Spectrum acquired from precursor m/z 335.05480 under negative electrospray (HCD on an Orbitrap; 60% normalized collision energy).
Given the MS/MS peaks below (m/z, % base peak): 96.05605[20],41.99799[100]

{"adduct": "[M-H]-", "formula": "C14H13ClN4O4", "smiles": "Cc1nn(C)c(C(=O)NNC(=O)c2ccc3c(c2)OCO3)c1Cl"}
